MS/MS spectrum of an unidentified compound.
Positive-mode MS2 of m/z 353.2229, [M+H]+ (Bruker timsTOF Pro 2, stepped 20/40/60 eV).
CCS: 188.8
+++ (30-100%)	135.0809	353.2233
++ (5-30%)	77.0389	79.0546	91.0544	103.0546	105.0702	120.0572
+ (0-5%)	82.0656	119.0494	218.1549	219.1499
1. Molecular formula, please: C22H28N2O2
2. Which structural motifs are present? amide; methoxy; tertiary amine; benzene ring; piperidine
3. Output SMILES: COc1cc(CN2CCC(NC(=O)c3ccccc3C)CC2)ccc1C
4. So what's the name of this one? N-{1-[(3-methoxy-4-methylphenyl)methyl]piperidin-4-yl}-2-methylbenzamide
